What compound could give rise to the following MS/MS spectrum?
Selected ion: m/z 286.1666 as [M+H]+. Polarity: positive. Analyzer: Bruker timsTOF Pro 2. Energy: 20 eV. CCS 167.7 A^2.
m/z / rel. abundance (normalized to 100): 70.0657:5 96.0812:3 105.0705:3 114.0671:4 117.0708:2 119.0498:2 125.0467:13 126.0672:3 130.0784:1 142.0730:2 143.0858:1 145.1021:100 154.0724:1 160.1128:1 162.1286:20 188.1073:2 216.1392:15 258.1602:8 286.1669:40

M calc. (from [M+H]+): 286.1666 - 1.0073 = 285.1593 Da
A 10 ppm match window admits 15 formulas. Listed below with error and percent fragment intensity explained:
C15H19N5O +1.3 ppm, 100%
C12H20FN5O2 -2.7 ppm, 94%
C10H19F4N5 +5.8 ppm, 85%
The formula C15H19N5O best accounts for the observed fragments, at +1.3 ppm and RDBE 9.
Identify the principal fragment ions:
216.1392 C14H18NO+, loss of CH2N4
162.1286 C11H16N+, loss of C4H4N4O
145.1021 C11H13+, loss of C4H7N5O
125.0467 C4H5N4O+, loss of C11H15N
105.0705 C8H9+, loss of C7H11N5O
96.0812 C6H10N+, loss of C9H10N4O
70.0657 C4H8N+, loss of C11H12N4O; pyrrolinium (proline/pyrrolidine immonium)
Likely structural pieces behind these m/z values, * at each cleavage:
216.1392 *CCC(=O)N1CCCC1c1ccc(C)cc1
162.1286 *N1CCCC1c1ccc(C)cc1
145.1021 *CCCC(*)c1ccc(C)cc1
125.0467 *C(=O)CCc1nn[nH]n1
Result: 1-[2-(4-methylphenyl)pyrrolidin-1-yl]-3-(2H-1,2,3,4-tetrazol-5-yl)propan-1-one | C15H19N5O | C1CCC(c2ccc(C)cc2)N1C(=O)CCc1nn[nH]n1
Closely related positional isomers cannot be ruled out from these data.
